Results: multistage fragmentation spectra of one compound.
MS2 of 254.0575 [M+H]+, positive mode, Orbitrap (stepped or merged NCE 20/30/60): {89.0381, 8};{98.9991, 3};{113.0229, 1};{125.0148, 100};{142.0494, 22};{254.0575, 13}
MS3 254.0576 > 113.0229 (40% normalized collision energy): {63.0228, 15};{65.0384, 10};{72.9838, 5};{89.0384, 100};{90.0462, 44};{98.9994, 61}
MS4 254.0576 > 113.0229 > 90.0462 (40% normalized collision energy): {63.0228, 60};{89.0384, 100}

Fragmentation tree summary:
C12H13ClNO3+ -(C7H8ClN)-> C5H5O3+
1. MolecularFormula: C12H12ClNO3
2. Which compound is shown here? 1-(4-chlorobenzyl)-5-oxopyrrolidine-3-carboxylic acid
3. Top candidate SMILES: O=C(O)C1CC(=O)N(Cc2ccc(Cl)cc2)C1
